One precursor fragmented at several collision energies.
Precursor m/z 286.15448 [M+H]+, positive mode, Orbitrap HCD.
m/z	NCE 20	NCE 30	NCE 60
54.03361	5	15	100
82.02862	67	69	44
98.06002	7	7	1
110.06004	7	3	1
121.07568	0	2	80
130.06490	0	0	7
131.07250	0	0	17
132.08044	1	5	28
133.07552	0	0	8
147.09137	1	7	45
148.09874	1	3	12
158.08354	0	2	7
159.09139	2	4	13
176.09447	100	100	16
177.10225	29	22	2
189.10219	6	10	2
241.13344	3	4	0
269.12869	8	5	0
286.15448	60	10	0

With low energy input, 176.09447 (C10H12N2O+) is the prominent product ion; with high energy input, 54.03361 (C3H4N+) is.
Question: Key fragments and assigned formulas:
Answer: 177.10225 C10H13N2O+, 176.09447 C10H12N2O+, 159.09139 C10H11N2+, 148.09874 C9H12N2+, 147.09137 C9H11N2+, 132.08044 C9H10N+, 131.07250 C9H9N+, 121.07568 C7H9N2+
Question: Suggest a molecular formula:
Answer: C16H19N3O2
Question: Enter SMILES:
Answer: CCc1nocc1CNc1ccc2c(c1)CCCC(=O)N2
